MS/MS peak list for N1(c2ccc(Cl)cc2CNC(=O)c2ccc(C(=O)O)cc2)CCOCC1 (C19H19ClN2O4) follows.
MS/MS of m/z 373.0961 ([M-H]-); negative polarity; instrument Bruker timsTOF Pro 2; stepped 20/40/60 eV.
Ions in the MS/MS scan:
m/z, intensità, assegnazione
373.097, 100, C19H18ClN2O4-
329.108, 30, C18H18ClN2O2-
260.049, 29, C14H11ClNO2-
120.045, 21, C7H6NO-
146.060, 9, C9H8NO-
285.081, 8, C16H14ClN2O-
311.096, 6, C18H16ClN2O-
